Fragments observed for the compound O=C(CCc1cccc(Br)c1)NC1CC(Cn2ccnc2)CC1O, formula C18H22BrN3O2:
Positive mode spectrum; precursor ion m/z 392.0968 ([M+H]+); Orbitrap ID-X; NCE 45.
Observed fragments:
over 30%: 69.0444 96.0805
5 to 30%: 79.0539 97.0645 114.0911 182.9804
up to 5%: 104.0618 210.9755 228.0021
